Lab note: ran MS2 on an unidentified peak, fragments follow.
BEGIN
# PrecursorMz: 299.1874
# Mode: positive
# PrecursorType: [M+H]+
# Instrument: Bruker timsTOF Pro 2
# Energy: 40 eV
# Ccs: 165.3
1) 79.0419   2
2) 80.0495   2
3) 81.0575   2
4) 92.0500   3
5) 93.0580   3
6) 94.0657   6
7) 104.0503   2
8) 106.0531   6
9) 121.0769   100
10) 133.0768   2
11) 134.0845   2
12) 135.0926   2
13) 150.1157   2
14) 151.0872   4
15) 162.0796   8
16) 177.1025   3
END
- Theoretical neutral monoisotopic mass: 298.1794
- Which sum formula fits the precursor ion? C17H23N4O+
- Main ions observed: 162.0796 C9H10N2O+; 151.0872 C8H11N2O+; 121.0769 C7H9N2+; 106.0531 C6H6N2+
- Give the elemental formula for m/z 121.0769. C7H9N2+
- The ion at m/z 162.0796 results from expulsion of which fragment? C8H13N2
- Determine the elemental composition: C17H22N4O
- Double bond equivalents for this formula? 9
- Functional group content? amide, aniline nitrogen, benzene ring, pyridine
- Propose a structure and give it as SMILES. CN(C)c1ccnc(C(=O)N(C)c2ccccc2N(C)C)c1
